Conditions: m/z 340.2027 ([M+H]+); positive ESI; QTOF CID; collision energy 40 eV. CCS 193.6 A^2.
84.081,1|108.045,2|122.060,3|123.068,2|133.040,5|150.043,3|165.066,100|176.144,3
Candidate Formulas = C20H25N3O2 (+2.2 ppm), C15H26ClN7 (+4.7 ppm), C17H29N3O2S (-7.7 ppm); 29 CHNOPSFCl formulas within 10 ppm
Formula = C20H25N3O2
Smiles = COc1ccc(CNC(=O)N2CCC(c3ccccc3C)CC2)cn1
